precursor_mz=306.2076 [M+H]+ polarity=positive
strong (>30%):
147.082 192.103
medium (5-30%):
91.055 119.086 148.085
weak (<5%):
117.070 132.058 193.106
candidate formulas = C11H27N7OS (+1.8 ppm), C18H27NO3 (+4.0 ppm), C16H24FN5 (-4.1 ppm), C15H31NO3S (-7.0 ppm), C13H25F2N5O (-7.8 ppm); 10 CHNOPSFCl formulas within 10 ppm
formula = C18H27NO3
groups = amide; alcohol; benzene ring
smiles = Cc1ccc2c(c1)CCC(C(=O)NC(C)(C)C(C)(C)CO)O2
instrument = Bruker timsTOF Pro 2
collision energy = 20/40/60 eV combined
ccs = 175.8
